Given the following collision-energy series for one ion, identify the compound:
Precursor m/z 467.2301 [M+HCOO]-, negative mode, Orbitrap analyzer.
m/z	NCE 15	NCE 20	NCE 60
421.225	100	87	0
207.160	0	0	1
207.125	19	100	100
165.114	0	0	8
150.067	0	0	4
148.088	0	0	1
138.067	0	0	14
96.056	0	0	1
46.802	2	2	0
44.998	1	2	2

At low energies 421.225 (C24H29N4O3-) dominates the spectrum; 207.125 (C10H15N4O-) does so at high energies.
Give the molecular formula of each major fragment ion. 421.225 C24H29N4O3-, 207.125 C10H15N4O-, 138.067 C6H8N3O-
Give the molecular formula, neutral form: C24H30N4O3
Compound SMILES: C1(c2[nH]ncc2NC(C)=O)CCCN(C(=O)Cc2coc3cc(C)c(C(C)C)cc23)C1
